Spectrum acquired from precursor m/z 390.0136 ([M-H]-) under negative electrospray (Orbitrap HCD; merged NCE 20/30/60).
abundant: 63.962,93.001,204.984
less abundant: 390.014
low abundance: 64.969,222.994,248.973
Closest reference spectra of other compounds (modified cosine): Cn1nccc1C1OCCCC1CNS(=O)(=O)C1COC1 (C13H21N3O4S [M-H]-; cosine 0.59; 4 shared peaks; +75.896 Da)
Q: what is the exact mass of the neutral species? 391.0205
Write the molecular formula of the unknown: C14H12ClF2N3O4S
Parent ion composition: C14H11ClF2N3O4S-
What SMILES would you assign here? CCS(=O)(=O)c1ncc(Cl)c(C(=O)Nc2ccc(OC(F)F)cc2)n1
Which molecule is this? 5-chloro-N-[4-(difluoromethoxy)phenyl]-2-(ethylsulfonyl)pyrimidine-4-carboxamide
